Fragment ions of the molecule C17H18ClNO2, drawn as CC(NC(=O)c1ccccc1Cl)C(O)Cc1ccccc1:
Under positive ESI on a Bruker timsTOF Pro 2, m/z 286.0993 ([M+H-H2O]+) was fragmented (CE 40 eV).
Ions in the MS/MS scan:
[138.9948, 100%](C7H4ClO+) [131.0859, 49%](C10H11+) [91.0544, 46%](C7H7+) [111.0000, 25%](C6H4Cl+) [129.0700, 11%](C10H9+) [116.0618, 8%](C9H8+).
CCS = 163.3
